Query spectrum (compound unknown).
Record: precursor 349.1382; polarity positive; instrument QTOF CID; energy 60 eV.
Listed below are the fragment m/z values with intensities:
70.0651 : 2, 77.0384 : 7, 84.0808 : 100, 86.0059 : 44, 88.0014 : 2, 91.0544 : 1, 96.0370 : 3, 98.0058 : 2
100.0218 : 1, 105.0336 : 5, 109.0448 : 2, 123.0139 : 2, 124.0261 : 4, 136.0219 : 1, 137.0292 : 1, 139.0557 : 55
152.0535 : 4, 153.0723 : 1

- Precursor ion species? [M+H]+
- Composition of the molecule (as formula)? C18H21FN2O2S
- Please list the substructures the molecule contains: amide; methoxy; benzene ring; piperidine; thiazole; aryl fluoride
- Suggested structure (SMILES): COc1ccc(CCC(=O)N2CCCCC2c2nccs2)cc1F
